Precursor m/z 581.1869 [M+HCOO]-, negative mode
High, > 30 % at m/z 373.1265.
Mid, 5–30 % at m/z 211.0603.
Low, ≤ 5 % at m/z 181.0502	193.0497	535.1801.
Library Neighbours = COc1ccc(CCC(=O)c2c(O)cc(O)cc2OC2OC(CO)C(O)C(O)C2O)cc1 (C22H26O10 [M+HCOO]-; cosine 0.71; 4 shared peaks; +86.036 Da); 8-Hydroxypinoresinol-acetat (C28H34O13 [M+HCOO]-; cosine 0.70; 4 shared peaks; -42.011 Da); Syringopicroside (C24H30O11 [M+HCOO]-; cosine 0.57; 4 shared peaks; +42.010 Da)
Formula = C26H32O12
Fragments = 535.1801 C26H31O12-, 373.1265 C20H21O7-, 211.0603 C10H11O5-, 193.0497 C10H9O4-
Class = Lignans, neolignans and related compounds / Lignan glycosides
Np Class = Shikimates and Phenylpropanoids; Lignans; Furofuranoid lignans
Smiles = c1(OC)cc(C2OCC3C(c4ccc(OC5OC(CO)C(O)C(O)C5O)c(OC)c4)OCC23O)ccc1O
Name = 8-Hydroxypinoresinol 4'-glucoside
Instrument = Orbitrap ID-X
Collision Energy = 15% (normalized)
